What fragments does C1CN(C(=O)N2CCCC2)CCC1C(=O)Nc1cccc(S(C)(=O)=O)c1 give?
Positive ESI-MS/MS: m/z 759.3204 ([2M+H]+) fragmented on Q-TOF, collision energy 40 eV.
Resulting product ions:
98.0597/7, 209.1306/7, 309.0904/5, 380.1640/100
Ion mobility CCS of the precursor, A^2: 258.9
